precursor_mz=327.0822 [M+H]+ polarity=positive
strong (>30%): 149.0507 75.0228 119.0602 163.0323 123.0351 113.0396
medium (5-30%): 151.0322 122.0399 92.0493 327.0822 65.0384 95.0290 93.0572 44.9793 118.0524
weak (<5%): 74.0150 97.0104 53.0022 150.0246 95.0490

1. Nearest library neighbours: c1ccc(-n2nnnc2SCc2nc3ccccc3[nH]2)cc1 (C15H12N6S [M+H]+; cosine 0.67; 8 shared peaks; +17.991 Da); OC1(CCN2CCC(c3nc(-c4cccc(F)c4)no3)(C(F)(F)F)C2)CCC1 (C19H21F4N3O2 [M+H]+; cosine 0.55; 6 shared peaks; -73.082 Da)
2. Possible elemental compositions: C15H11FN6S (-0.2 ppm), C13H13F2N4O2P (+1.5 ppm), C15H19O4PS (+2.3 ppm), C14H18N2O3S2 (-2.9 ppm), C13H18Cl2F2N2O (-4.6 ppm); 40 CHNOPSFCl formulas within 5 ppm
3. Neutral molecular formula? C15H11FN6S
4. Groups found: thioether, benzene ring, imidazole, aryl fluoride
5. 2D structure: Fc1ccc(-n2nnnc2CSc2nc3ccccc3[nH]2)cc1
6. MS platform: Orbitrap ID-X, MSn scans merged into one pseudo-MS2
7. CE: merged NCE 15/20/40/60
